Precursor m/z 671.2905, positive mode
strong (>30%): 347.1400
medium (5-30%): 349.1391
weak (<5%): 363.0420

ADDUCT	[2M+Na]+
NEUTRAL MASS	324.1508
FORMULA	C16H24N2O3S
INSTRUMENT	Bruker timsTOF Pro 2
COLLISION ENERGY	60 eV
CCS	247.0
